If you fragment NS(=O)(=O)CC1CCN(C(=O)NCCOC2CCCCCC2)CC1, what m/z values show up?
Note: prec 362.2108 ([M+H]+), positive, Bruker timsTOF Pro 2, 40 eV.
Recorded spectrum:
Medium (5-30%): 249.0969; 188.0380 [C7H10NO3S+]
Tall (above 30% of base peak): 248.1068 [C9H18N3O3S+]; 205.0643 [C7H13N2O3S+]; 124.0761 [C7H10NO+]; 82.0657 [C5H8N+]; 179.0853; 81.0705 [C6H9+]
